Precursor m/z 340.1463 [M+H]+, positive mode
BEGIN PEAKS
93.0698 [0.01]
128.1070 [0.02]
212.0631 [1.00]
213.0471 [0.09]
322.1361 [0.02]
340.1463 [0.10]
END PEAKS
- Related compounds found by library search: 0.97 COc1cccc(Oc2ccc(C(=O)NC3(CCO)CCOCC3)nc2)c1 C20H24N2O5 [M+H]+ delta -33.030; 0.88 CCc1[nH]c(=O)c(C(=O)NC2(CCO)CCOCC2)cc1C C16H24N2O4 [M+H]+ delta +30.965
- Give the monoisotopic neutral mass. 339.1394
- Neutral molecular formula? C16H19F2N3O3
- Which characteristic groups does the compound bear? amide, alcohol, benzene ring, imidazole
- Connectivity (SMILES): O=C(NC1(CCO)CCOCC1)c1cccc2[nH]c(C(F)F)nc12
- MS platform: Orbitrap ID-X
- Energy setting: NCE 15%
